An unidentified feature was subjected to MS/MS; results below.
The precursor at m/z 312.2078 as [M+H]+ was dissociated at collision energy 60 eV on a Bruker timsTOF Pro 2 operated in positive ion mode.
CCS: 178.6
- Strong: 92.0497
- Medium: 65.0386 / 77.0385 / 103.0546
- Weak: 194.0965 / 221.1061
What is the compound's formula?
C19H25N3O
Notes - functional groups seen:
amide, tertiary amine, benzene ring, pyridine
Best-matching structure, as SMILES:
CCN(CC)C(CNC(=O)c1cccc(C)n1)c1ccccc1
